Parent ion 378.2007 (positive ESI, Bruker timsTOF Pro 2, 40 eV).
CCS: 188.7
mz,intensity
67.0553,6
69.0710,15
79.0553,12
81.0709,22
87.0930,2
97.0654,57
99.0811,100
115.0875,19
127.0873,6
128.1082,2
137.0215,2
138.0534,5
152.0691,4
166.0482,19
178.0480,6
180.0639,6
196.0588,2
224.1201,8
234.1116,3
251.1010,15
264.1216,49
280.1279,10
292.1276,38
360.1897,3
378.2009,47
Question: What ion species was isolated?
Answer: [M+H]+
Question: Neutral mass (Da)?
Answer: 377.1926
Question: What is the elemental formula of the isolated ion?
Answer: C17H27F3N3O3+
Question: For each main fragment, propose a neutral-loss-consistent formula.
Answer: 292.1276 C12H17F3N3O2+; 264.1216 C12H17F3NO2+; 99.0811 C6H11O+; 97.0654 C6H9O+; 81.0709 C6H9+
Question: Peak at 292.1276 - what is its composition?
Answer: C12H17F3N3O2+
Question: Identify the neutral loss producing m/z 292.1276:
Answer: C5H10O
Question: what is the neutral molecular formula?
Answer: C17H26F3N3O3
Question: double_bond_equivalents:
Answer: 5
Question: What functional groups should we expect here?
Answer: amide; lactam; tertiary amine; piperazine; pyrrolidine; trifluoromethyl
Question: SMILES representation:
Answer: CN1CCN(C(=O)C2CN(CC3CCOCC3)CC2C(F)(F)F)CC1=O
